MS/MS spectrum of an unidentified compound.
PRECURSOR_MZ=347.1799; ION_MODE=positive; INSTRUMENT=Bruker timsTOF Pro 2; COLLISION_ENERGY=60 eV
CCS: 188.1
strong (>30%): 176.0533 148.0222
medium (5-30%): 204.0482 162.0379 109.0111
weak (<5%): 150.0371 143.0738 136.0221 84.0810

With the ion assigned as [M+H]+, the free molecule has mass 347.1799 - 1.0073 = 346.1726.
53 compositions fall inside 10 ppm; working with C19H26N2O2S (+3.2 ppm; RDBE 8).
Fragment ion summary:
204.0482 C11H10NOS+, loss of C8H17NO
176.0533 C10H10NS+, loss of C9H17NO2
162.0379 C9H8NS+, loss of C10H19NO2
150.0371 C8H8NS+, loss of C11H19NO2
148.0222 C8H6NS+, loss of C11H21NO2
136.0221 C7H6NS+, loss of C12H21NO2
Substructure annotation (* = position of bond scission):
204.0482 *C(=O)CCCc1nc2ccccc2s1
176.0533 *CCCc1nc2ccccc2s1
162.0379 *CCc1nc2ccccc2s1
150.0371 *Cc1nc2ccccc2s1
We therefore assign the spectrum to CC(C)OC1CCN(C(=O)CCCc2nc3ccccc3s2)CC1, a compound of formula C19H26N2O2S.
